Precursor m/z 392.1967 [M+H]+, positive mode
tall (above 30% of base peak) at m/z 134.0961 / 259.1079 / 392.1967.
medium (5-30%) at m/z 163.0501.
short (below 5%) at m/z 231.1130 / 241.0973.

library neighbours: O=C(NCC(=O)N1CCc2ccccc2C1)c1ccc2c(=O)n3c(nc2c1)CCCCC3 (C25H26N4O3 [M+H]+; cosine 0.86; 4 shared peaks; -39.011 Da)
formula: C23H25N3O3
fragments: 259.1079 C14H15N2O3+; 231.1130 C13H15N2O2+; 163.0501 C8H7N2O2+; 134.0961 C9H12N+
rdbe: 13
groups: amide; benzene ring; pyrimidine
smiles: O=C(CCCCCn1c(=O)[nH]c2ccccc2c1=O)N1CCc2ccccc2C1
instrument: Orbitrap ID-X
collision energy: NCE 20
